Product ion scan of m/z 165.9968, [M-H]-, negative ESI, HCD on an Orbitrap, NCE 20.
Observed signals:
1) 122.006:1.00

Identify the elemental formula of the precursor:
C7H4NO2S-
Annotation, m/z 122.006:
C6H4NS-
What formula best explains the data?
C7H5NO2S
Translate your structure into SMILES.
N#CCc1ccsc1C(=O)O
